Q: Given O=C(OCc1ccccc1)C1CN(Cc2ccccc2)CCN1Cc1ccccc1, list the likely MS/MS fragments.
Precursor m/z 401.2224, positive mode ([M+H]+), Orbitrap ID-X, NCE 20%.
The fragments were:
91.0539 (8, C7H7+), 174.1148 (3, C11H14N2+), 265.1696 (25, C18H21N2+), 309.1594 (3, C19H21N2O2+), 401.2216 (100, C26H29N2O2+)
